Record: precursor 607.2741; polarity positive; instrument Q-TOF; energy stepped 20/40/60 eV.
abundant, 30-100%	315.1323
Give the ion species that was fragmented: [2M+Na]+. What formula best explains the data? C15H20N2O4.
